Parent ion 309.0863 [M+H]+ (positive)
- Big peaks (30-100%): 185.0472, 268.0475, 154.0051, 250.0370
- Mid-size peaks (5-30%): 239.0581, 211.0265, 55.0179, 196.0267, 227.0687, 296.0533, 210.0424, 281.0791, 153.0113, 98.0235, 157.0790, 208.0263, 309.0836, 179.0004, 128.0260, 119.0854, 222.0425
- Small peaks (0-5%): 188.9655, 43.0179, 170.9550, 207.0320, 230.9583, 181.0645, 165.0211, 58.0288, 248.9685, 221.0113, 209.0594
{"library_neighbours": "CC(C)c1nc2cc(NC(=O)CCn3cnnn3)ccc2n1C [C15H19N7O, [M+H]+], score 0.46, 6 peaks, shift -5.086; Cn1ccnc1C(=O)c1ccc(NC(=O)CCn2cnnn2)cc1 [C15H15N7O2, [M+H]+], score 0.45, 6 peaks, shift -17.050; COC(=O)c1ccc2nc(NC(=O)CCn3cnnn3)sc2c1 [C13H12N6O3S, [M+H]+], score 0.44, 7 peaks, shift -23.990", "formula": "C12H13ClN6O2", "precursor_ion": "C12H14ClN6O2+", "fragments": "239.0581 C11H12ClN2O2+; 211.0265 C9H8ClN2O2+; 185.0472 C8H10ClN2O+; 154.0051 C7H5ClNO+; 55.0179 C3H3O+", "groups": "amide, benzene ring, aryl chloride", "smiles": "CNC(=O)c1cc(NC(=O)CCn2cnnn2)ccc1Cl", "instrument": "Orbitrap ID-X", "collision_energy": "NCE 20"}
